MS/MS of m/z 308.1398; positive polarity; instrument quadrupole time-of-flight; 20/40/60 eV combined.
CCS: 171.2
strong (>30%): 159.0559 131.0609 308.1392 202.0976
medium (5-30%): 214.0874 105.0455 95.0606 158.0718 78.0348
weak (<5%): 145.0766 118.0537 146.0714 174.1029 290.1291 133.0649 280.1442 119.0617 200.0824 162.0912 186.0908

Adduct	[M+H]+
Formula	C18H17N3O2
Smiles	O=c1cc(CN2CCOc3ccccc3C2)nc2ccccn12
